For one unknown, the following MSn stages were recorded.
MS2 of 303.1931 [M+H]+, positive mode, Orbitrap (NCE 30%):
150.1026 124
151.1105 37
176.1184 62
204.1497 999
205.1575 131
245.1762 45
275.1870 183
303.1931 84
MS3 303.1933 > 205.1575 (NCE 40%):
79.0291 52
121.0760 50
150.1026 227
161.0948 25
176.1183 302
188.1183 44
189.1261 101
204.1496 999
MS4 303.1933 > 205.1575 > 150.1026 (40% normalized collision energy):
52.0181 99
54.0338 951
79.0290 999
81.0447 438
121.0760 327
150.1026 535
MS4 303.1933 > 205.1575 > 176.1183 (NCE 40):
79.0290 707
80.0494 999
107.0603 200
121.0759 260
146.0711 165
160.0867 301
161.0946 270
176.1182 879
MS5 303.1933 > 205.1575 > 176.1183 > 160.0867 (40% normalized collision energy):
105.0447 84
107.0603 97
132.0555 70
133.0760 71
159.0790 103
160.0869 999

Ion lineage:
C15H23N6O+ -(C3H4N3O)-> C12H19N3+ -(C4H7)-> C8H12N3+
C15H23N6O+ -(C3H4N3O)-> C12H19N3+ -(C2H5)-> C10H14N3+ -(CH4)-> C9H10N3+
FORMULA: C15H22N6O
NAME: (1-{1-[2-(propan-2-yl)pyrimidin-4-yl]piperidin-3-yl}-1H-1,2,3-triazol-4-yl)methanol
SMILES: CC(C)c1nccc(N2CCCC(n3cc(CO)nn3)C2)n1
